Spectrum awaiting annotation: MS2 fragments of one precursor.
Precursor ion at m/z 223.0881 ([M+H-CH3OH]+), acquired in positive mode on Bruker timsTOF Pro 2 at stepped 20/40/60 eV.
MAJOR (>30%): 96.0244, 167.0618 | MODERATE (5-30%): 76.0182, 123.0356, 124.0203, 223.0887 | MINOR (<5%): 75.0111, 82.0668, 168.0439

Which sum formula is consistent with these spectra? C12H15FN2O3. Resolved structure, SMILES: C(=O)(c1ccc(F)cn1)N1CCOC(COC)C1.
